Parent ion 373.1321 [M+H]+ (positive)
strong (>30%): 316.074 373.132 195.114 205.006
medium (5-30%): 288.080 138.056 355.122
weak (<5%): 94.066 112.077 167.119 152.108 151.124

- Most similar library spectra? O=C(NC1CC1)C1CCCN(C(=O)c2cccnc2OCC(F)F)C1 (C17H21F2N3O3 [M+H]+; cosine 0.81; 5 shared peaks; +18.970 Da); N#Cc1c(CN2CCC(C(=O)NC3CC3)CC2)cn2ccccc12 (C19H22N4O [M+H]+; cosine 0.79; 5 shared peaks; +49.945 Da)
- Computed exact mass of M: 372.1241
- Based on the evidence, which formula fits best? C20H21ClN2O3
- What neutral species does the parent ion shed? H2O (water) to 355.122
- What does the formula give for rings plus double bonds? 11
- Top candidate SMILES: c1cccc(Cl)c1-c1ccc(C(=O)N2CCCC(C(=O)NC3CC3)C2)o1
- MS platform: Bruker timsTOF Pro 2
- CE: 20 eV
- CCS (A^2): 190.5
